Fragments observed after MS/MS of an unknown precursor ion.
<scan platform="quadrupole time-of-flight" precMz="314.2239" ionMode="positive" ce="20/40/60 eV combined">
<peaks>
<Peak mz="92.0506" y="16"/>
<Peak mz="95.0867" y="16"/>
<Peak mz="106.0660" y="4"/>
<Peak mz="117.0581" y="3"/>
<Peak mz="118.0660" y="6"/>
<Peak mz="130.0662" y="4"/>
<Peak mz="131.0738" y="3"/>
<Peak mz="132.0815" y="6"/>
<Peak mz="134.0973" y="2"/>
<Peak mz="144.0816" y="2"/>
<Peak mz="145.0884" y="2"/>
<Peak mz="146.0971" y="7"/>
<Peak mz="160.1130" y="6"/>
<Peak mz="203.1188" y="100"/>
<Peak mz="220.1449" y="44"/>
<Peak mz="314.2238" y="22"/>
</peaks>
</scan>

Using [M+H]+, the arithmetic 314.2239 - 1.0073 gives 313.2166 Da for M.
At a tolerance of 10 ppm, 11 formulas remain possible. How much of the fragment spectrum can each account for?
C16H28FN3O2 +0.2 ppm, 17%
C19H27N3O +3.9 ppm, 99%
C9H25F2N9O +5.1 ppm, 52%
C14H27F4N3 +8.0 ppm, 65%
C12H24FN9 +8.8 ppm, 51%
Final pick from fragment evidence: C19H27N3O, at +3.9 ppm, RDBE 8.
Fragment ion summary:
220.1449 C12H18N3O+, loss of C7H10
203.1188 C12H15N2O+, loss of C7H13N
146.0971 C10H12N+, loss of C9H16N2O
95.0867 C7H11+, loss of C12H17N3O
92.0506 C6H6N+, loss of C13H22N2O
The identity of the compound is O=C(NC1CCCC12CC2)N1CCC(Cc2cccnc2)CC1, formula C19H27N3O.
